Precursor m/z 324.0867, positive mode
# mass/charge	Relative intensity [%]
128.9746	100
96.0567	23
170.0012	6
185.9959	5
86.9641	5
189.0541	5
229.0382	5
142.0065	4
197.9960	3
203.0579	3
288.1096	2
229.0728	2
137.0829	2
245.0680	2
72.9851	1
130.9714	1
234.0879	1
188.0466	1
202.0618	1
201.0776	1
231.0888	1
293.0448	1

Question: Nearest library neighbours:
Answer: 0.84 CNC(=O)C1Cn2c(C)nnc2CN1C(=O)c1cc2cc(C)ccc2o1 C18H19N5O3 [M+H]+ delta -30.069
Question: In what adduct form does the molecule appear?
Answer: [M+H]+
Question: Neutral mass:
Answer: 323.0785
Question: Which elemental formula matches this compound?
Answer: C13H14ClN5O3
Question: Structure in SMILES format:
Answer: CNC(=O)C1Cn2c(C)nnc2CN1C(=O)c1ccoc1Cl
Question: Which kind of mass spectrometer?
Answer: Bruker timsTOF Pro 2
Question: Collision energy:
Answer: 40 eV
Question: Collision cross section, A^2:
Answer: 169.9
